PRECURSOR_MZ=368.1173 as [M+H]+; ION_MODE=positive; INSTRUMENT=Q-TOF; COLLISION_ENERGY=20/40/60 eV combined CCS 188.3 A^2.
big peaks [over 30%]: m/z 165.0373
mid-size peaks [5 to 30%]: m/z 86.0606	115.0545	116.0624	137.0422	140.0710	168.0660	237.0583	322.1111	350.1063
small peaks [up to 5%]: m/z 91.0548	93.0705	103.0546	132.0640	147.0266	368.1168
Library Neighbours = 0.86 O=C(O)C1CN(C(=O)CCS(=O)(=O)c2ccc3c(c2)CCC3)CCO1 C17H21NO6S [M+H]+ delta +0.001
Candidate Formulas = C12H24F3NO4S2 (+0.4 ppm), C17H21NO6S (+2.9 ppm), C17H18FNO7 (+9.0 ppm), C13H23ClN3O5P (+9.9 ppm); 105 CHNOPSFCl formulas within 10 ppm
Formula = C17H21NO6S
Precursor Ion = C17H22NO6S+
Smiles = O=C(O)C1COCCN1C(=O)CCS(=O)(=O)c1ccc2c(c1)CCC2
